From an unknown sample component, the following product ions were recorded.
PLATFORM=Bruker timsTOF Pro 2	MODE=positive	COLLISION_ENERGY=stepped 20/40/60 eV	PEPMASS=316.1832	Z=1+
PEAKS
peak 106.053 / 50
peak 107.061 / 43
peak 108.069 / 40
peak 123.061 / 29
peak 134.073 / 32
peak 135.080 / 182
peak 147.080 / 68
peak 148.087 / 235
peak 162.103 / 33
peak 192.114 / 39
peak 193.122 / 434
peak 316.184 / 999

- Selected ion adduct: [M+H]+
- What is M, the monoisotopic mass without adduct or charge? 315.1747
- Write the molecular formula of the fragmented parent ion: C18H23FN3O+
- Annotate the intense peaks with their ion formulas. 193.122 C10H15N3O+; 192.114 C10H14N3O+; 148.087 C8H10N3+; 108.069 C6H8N2+; 107.061 C6H7N2+; 106.053 C6H6N2+
- So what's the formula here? C18H22FN3O
- Functional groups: benzene ring; pyridine; morpholine; aryl fluoride
- Predicted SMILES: Cc1nc(N2CCOCC2)ccc1NC(C)c1ccccc1F
